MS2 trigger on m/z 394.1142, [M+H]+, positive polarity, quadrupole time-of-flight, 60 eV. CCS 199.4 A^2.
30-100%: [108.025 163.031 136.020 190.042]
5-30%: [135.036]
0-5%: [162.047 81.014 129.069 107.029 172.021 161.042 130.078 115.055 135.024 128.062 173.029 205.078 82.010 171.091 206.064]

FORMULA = C20H16FN5OS
GROUPS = amide; benzene ring; thiazole; aryl fluoride
SMILES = Cc1ccc(-c2nc(NC(=O)c3ccc(-n4cncn4)c(F)c3)sc2C)cc1
